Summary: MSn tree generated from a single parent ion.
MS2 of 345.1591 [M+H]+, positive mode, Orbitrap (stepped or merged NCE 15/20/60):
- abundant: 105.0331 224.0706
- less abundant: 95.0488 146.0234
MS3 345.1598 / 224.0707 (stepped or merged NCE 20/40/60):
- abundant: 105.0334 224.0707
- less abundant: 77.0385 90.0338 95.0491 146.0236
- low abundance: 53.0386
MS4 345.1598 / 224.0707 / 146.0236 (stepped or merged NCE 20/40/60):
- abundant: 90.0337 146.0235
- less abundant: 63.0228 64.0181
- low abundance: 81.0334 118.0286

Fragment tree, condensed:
C22H21N2O2+, minus C8H11N gives C14H10NO2+, minus C6H6 gives C8H4NO2+
Which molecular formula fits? C22H20N2O2. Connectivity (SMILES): Cc1cccc(C)c1NC(=O)c1ccccc1NC(=O)c1ccccc1. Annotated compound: 2-benzamido-N-(2,6-dimethylphenyl)benzamide.
